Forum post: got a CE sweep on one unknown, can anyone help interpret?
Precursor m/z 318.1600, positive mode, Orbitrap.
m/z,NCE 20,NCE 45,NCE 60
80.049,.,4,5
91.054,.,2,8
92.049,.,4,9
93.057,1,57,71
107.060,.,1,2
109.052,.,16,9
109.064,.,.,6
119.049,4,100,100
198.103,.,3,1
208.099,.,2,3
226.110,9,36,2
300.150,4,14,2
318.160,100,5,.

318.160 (C20H20N3O+) is most intense at low collision energy but is overtaken by 119.049 (C8H7O+) at high collision energy.
adduct	[M+H]+
fragments	300.150 C20H18N3+, 226.110 C14H14N2O+, 119.049 C8H7O+, 93.057 C6H7N+
formula	C20H19N3O
smiles	c1ccc(CNc2ccc(NC(=O)c3cccc(C)c3)cc2)cn1
